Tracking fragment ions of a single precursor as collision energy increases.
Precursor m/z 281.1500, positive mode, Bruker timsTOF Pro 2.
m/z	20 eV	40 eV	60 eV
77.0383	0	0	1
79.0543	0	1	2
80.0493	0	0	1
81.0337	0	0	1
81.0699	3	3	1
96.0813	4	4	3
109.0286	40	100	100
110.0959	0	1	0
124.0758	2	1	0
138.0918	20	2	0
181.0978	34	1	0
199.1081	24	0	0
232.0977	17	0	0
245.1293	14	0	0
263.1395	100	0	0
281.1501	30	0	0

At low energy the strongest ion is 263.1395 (C14H19N2O3+), but at high energy 109.0286 (C6H5O2+) outgrows it.
What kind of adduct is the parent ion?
[M+H]+
Label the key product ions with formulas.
263.1395 C14H19N2O3+; 245.1293 C14H17N2O2+; 232.0977 C13H14NO3+; 199.1081 C9H15N2O3+; 181.0978 C9H13N2O2+; 138.0918 C8H12NO+; 109.0286 C6H5O2+
Top-ranked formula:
C14H20N2O4
Propose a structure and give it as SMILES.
o1c(C)ccc1C(=O)N1CCCC(O)(CC(=O)NC)C1
